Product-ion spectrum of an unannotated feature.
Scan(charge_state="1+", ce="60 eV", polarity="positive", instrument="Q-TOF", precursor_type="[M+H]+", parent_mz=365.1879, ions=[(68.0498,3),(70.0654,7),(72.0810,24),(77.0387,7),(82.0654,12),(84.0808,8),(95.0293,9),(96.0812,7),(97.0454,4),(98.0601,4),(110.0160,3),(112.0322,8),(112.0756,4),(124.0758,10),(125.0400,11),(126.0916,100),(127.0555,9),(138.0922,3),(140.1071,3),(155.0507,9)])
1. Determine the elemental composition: C19H25FN2O4
2. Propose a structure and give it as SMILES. N1(C(=O)C2CCN(C(=O)COc3ccc(OC)c(F)c3)CC2)CCCC1
3. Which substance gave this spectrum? 2-(3-fluoro-4-methoxyphenoxy)-1-[4-(pyrrolidine-1-carbonyl)piperidin-1-yl]ethan-1-one
